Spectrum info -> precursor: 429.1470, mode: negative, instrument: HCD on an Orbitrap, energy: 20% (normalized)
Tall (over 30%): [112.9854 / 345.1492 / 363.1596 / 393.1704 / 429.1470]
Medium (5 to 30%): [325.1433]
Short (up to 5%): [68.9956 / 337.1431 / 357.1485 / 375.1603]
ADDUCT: [M+Cl]-
NEUTRAL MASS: 394.1792
CANDIDATE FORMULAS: C11H27N10O2PS (-0.2 ppm), C22H28F2O2S (-0.5 ppm), C21H27FO6 (-4.0 ppm); 51 CHNOPSFCl formulas within 5 ppm
FORMULA: C21H27FO6
NEUTRAL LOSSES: ClH (hydrogen chloride) to 393.1704
CLASS: Hydroxysteroids
NAME: triamcinolone
SMILES: CC12C=CC(=O)C=C1CCC1C3CC(O)C(O)(C(=O)CO)C3(C)CC(O)C12F
